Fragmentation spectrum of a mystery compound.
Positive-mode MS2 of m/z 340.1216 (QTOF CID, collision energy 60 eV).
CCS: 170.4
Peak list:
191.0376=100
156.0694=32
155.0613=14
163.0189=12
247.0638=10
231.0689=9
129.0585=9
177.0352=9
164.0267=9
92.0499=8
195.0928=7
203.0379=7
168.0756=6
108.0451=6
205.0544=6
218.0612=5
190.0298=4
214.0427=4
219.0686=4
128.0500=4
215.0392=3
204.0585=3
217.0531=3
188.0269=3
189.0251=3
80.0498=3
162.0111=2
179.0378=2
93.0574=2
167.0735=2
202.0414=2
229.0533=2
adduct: [M+H]+
formula: C19H18ClN3O
groups: aniline nitrogen; benzene ring; pyridine; pyrrolidine; aryl chloride
smiles: Clc1ccc2nccc(N3CCC(OCc4ccncc4)C3)c2c1
name: 6-chloro-4-{3-[(pyridin-4-yl)methoxy]pyrrolidin-1-yl}quinoline
